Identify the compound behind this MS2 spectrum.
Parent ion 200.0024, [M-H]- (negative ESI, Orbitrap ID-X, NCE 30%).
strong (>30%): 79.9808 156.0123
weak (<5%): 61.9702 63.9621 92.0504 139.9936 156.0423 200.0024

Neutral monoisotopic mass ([M-H]-): 200.0024 + 1.0073 = 201.0097 Da
Q: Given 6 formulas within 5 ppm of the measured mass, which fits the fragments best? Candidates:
C7H7NO4S +0.5 ppm, 99%
C5HF2N5O2 -0.8 ppm, 70%
C5H9F2NOS2 +1.6 ppm, 1%
In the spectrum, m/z 79.9808 is attributed to H2NO2S- from C7H7NO4S, which C5HF2N5O2 cannot reproduce.
Of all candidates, C7H7NO4S explains the product ions best (+0.5 ppm, RDBE 5).
With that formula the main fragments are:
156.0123 C6H6NO2S-, loss of carbon dioxide (CO2)
79.9808 H2NO2S-, loss of C7H4O2
On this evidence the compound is 4-Sulfamoylbenzoic acid (C7H7NO4S), SMILES O=C(O)c1ccc(S(N)(=O)=O)cc1.
Class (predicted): Benzenesulfonamides
